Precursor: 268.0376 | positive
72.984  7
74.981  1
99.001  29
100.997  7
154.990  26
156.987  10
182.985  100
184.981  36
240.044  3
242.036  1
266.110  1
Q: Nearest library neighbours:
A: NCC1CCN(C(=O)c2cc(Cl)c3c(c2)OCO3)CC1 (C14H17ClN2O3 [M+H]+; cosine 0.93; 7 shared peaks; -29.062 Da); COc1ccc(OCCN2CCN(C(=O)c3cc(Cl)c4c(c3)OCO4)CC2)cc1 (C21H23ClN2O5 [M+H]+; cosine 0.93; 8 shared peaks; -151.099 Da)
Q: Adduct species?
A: [M+H-CH3OH]+
Q: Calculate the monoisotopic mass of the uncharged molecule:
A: 299.0561
Q: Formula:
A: C13H14ClNO5
Q: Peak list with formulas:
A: 182.985 C8H4ClO3+; 154.990 C7H4ClO2+; 99.001 C5H4Cl+
Q: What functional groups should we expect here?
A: ester, amide, methoxy, benzene ring, aryl chloride
Q: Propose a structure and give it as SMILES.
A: COC(=O)C(C)(C)NC(=O)c1cc(Cl)c2c(c1)OCO2
Q: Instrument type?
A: Bruker timsTOF Pro 2
Q: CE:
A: 20/40/60 eV combined
Q: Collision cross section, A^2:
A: 165.3
